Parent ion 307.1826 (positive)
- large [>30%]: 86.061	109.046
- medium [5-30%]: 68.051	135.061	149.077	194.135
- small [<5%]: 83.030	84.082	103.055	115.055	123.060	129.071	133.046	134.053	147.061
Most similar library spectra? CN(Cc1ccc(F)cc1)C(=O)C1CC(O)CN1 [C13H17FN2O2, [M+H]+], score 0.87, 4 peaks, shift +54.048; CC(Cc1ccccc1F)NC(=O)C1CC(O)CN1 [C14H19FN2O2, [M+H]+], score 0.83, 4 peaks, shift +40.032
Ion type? [M+H]+
Composition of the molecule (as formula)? C17H23FN2O2
What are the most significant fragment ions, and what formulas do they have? 194.135 C12H17FN+; 149.077 C10H10F+; 135.061 C9H8F+; 109.046 C7H6F+; 86.061 C4H8NO+; 84.082 C5H10N+; 68.051 C4H6N+
What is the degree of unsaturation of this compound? 7
Which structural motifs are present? amide; alcohol; secondary amine; benzene ring; piperidine; pyrrolidine; aryl fluoride
Connectivity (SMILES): O=C(C1CC(O)CN1)N1CCC(Cc2cccc(F)c2)CC1
Instrument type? Bruker timsTOF Pro 2
Which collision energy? 60 eV
Collision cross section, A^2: 179.7
